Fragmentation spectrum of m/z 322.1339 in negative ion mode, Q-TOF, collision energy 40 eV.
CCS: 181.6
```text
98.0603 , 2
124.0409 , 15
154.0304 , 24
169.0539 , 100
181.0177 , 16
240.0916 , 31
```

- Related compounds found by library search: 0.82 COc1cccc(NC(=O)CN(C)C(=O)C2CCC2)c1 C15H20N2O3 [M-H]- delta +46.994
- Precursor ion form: [M-H]-
- Give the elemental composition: C16H22ClN3O2
- Formula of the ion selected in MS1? C16H21ClN3O2-
- Interpreted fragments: 240.0916 C11H15ClN3O-; 181.0177 C8H6ClN2O-; 169.0539 C8H10ClN2-; 124.0409 C6H6NO2-
- Fragment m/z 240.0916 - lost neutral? C5H6O
- Structure, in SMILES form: CC(NC(=O)C1CCC1)C(=O)Nc1cc(Cl)ccc1N(C)C
